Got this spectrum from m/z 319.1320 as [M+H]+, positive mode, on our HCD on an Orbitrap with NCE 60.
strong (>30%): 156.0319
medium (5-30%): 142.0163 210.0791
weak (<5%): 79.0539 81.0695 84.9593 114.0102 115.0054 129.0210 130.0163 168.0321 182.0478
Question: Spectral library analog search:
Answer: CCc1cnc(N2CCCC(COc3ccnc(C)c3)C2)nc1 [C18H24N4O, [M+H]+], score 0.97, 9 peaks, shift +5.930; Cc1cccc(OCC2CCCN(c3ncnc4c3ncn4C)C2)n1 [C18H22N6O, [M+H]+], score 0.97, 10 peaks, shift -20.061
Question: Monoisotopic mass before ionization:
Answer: 318.1247
Question: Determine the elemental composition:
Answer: C16H19ClN4O
Question: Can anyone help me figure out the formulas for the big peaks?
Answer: 210.0791 C10H13ClN3+, 156.0319 C6H7ClN3+, 142.0163 C5H5ClN3+
Question: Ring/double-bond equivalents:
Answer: 9
Question: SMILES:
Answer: Cc1cccc(OCC2CCCN(c3ncc(Cl)cn3)C2)n1
